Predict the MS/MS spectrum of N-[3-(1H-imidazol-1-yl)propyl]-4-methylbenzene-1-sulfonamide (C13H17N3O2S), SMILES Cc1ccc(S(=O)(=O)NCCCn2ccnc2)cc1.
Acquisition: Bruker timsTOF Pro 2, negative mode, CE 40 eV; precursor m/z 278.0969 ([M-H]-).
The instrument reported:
170.0278:35 155.0154:5 106.0656:22 91.0546:3 91.0528:2 67.0304:100
